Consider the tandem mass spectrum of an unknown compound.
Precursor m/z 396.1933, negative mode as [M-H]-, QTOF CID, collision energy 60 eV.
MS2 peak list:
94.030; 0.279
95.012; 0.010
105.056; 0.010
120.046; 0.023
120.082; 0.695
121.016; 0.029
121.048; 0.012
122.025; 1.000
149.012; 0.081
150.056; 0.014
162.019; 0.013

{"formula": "C22H27N3O4", "smiles": "CCc1ccc(NC(=O)CN(CC)CC(=O)Nc2ccc3c(c2)OCCO3)cc1"}
